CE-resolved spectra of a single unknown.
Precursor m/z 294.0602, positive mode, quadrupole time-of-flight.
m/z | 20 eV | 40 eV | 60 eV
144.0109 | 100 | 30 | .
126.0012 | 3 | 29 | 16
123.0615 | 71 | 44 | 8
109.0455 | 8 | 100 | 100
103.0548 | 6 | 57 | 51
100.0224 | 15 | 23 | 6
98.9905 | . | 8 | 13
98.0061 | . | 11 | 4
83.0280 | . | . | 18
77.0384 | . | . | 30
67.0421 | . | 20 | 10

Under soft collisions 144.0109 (C5H6NO2S+) leads; under hard collisions 109.0455 (C7H6F+) leads.
Q: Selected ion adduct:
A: [M+H]+
Q: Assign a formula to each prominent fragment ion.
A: 144.0109 C5H6NO2S+; 126.0012 C5H4NOS+; 123.0615 C8H8F+; 109.0455 C7H6F+; 98.9905 C4H3OS+; 98.0061 C4H4NS+; 77.0384 C6H5+
Q: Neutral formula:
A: C14H12FNO3S
Q: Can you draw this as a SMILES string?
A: O=C(CCc1ccc(F)cc1)Nc1cc(C(=O)O)cs1
